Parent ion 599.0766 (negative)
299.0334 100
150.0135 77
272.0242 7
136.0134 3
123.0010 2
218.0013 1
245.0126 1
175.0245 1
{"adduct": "[2M-H]-", "neutral_mass": "300.0405", "formula": "C10H7F3N6S", "precursor_ion": "C20H13F6N12S2-", "smiles": "FC(F)(F)c1n[nH]c(CNc2ncnc3sccc23)n1", "instrument": "Bruker timsTOF Pro 2", "collision_energy": "60 eV", "ccs": "222.8"}
